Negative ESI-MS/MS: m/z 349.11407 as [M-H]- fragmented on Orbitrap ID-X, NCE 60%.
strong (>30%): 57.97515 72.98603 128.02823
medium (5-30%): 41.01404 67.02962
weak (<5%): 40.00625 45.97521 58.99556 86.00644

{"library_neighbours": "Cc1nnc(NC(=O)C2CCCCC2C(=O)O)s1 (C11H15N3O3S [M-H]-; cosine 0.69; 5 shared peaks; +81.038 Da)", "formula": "C16H19FN4O2S", "smiles": "CCc1nnc(NC(=O)NC2(c3ccc(F)cc3)CCOCC2)s1", "name": "3-(5-ethyl-1,3,4-thiadiazol-2-yl)-1-[4-(4-fluorophenyl)oxan-4-yl]urea"}
